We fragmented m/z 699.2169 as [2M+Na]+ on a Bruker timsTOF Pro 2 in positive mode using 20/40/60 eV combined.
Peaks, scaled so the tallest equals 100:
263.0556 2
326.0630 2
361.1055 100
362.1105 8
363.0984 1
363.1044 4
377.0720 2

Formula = C15H19ClN4O3
Precursor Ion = C30H38Cl2N8NaO6+
